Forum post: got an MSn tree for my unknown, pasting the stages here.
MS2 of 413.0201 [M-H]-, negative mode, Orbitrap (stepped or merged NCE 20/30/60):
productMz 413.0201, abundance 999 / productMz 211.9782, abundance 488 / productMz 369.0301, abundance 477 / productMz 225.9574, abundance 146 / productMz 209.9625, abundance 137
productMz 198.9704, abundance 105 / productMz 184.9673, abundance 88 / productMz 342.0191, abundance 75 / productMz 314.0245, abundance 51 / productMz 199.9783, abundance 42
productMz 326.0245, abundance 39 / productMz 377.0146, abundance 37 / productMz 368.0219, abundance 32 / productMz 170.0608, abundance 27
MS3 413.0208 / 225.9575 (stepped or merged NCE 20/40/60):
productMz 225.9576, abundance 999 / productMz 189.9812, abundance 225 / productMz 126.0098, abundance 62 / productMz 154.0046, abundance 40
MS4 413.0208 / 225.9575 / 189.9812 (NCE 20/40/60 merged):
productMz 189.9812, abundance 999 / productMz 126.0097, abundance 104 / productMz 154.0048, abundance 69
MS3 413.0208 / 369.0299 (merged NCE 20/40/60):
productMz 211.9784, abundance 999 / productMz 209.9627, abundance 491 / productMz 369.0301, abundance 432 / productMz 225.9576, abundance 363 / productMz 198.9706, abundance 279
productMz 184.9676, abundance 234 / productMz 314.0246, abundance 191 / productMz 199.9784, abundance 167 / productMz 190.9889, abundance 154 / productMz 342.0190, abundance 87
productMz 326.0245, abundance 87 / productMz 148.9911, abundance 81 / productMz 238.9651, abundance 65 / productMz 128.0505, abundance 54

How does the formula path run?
C19H11Cl2N4O3-, minus CO2 gives C18H11Cl2N4O-
Proposed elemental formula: C19H12Cl2N4O3
Structure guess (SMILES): c1cccc2c1C(=O)OC2c1c(C)[nH]n(-c2nc3c(Cl)c(Cl)ccc3[nH]2)c1=O
